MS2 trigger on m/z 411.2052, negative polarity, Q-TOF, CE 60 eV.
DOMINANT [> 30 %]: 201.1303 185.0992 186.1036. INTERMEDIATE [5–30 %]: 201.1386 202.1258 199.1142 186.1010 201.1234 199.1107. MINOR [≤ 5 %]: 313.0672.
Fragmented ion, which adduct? [M+HCOO]-
What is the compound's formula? C21H26N4O2
Which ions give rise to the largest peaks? 201.1303 C14H17O-; 199.1142 C14H15O-; 185.0992 C13H13O-
Functional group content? amide; benzene ring
In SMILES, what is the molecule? CC(C)c1ccc2c(c1)C1(CCO2)CC1C(=O)NC1CCc2ncnn2C1
